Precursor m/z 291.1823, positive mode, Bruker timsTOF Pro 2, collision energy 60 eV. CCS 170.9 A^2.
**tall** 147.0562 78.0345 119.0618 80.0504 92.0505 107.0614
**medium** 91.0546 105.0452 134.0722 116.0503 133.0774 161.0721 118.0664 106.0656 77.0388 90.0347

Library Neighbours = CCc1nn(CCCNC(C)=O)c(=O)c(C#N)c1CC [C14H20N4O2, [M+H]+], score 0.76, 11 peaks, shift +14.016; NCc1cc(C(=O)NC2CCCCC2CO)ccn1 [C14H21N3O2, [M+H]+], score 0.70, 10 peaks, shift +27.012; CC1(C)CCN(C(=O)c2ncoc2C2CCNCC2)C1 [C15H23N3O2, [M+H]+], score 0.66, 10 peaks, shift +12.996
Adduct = [M+H]+
Candidate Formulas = C12H23FN4O3 (-1.4 ppm), C15H22N4O2 (+2.6 ppm), C10H23ClN8 (+5.5 ppm); 12 CHNOPSFCl formulas within 10 ppm
Formula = C15H22N4O2
Groups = amide; nitrile
Smiles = CCc1nn(CC(=O)N(CC)CC)c(=O)c(C#N)c1CC
Name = 2-(5-cyano-3,4-diethyl-6-oxo-1,6-dihydropyridazin-1-yl)-N,N-diethylacetamide
